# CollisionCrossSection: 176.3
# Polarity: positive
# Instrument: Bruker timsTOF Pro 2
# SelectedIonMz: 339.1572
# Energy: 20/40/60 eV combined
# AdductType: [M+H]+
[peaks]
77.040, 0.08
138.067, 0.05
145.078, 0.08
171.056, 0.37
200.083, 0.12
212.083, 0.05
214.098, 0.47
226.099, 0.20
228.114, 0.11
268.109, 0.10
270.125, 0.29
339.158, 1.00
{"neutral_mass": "338.1491", "precursor_ion": "C17H19N6O2+", "fragments": "270.125 C15H16N3O2+; 214.098 C12H12N3O+; 171.056 C10H7N2O+", "diagnostic_ions": "77.040 = phenyl", "formula": "C17H18N6O2", "rdbe": "12", "groups": "aniline nitrogen, benzene ring, morpholine, pyrimidine", "smiles": "c1ccc(Oc2ccnc(N3CCOC(Cn4ccnn4)C3)n2)cc1"}
